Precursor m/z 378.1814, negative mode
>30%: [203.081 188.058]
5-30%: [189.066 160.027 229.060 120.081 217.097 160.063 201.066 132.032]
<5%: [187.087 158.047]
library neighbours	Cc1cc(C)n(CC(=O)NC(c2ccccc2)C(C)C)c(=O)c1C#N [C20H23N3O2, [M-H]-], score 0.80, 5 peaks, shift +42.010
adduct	[M-H]-
candidate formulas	C15H22FN9O2 (+1.7 ppm), C11H27F2N5O7 (+2.2 ppm), C22H25N3O3 (-2.4 ppm), C12H26ClF4N7 (+3.3 ppm), C16H30ClF4NO2 (-3.8 ppm); 29 CHNOPSFCl formulas within 5 ppm
formula	C22H25N3O3
precursor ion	C22H24N3O3-
smiles	CCc1ccc(NC(=O)Cn2c(C(C)C)nc3cc4c(cc32)OCCO4)cc1
instrument	Orbitrap ID-X
collision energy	60% (normalized)
